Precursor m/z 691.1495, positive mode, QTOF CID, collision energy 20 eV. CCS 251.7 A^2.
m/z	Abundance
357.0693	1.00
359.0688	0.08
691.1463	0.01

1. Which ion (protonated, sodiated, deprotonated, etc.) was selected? [2M+Na]+
2. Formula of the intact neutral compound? C13H16F2N2O4S
